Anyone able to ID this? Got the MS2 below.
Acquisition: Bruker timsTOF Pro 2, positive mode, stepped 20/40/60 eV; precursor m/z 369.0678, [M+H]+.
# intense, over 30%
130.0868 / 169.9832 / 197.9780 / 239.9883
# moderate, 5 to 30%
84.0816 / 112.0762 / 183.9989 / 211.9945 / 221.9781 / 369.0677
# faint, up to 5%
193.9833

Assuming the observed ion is [M+H]+, M is 369.0678 - 1.0073 = 368.0605 Da.
Formula: C16H17ClN2O4S, +2.1 ppm, RDBE 9 (one of 174 candidates at 10 ppm).
Which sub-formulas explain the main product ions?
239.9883 C10H7ClNO2S+, loss of C6H11NO2
221.9781 C10H5ClNOS+, loss of C6H13NO3
197.9780 C8H5ClNOS+, loss of C8H13NO3
169.9832 C7H5ClNS+, loss of C9H13NO4
130.0868 C6H12NO2+, loss of C10H6ClNO2S
112.0762 C6H10NO+, loss of C10H8ClNO3S
84.0816 C5H10N+, loss of C11H8ClNO4S; tetrahydropyridinium (piperidine type)
Taken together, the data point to O=C(O)C1CCCN(C(=O)CC2Sc3ccc(Cl)cc3NC2=O)C1 (C16H17ClN2O4S).
